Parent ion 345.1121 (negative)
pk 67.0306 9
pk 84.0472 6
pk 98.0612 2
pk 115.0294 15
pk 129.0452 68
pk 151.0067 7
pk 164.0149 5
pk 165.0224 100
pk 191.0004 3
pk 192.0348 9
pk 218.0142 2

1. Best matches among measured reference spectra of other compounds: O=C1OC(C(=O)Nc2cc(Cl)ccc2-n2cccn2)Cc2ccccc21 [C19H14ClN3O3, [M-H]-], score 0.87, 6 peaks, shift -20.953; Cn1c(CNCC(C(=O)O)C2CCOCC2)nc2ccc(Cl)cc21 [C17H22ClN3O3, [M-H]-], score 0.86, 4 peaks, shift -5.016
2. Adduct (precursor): [M-H]-
3. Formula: C17H19ClN4O2
4. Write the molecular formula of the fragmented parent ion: C17H18ClN4O2-
5. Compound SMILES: CC(=O)N1CCCC(C(=O)Nc2cccc(Cl)c2-n2cccn2)C1
6. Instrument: Bruker timsTOF Pro 2
7. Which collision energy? 60 eV
8. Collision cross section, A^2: 180.1
